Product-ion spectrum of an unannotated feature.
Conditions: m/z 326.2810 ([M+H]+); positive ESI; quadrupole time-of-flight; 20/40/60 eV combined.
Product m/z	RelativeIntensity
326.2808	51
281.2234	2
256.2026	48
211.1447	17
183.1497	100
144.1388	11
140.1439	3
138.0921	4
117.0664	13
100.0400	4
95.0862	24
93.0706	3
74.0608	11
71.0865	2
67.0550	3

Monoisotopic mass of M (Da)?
325.2729
Which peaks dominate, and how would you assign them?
256.2026 C13H26N3O2+, 211.1447 C11H19N2O2+, 183.1497 C10H19N2O+, 117.0664 C4H9N2O2+, 95.0862 C7H11+
Interpret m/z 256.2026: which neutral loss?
C5H10
Predicted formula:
C18H35N3O2
RDB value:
3
Structure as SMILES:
CCC(C)(C)OC1CN(C(=O)NC2CCC(CN(C)C)CC2)C1
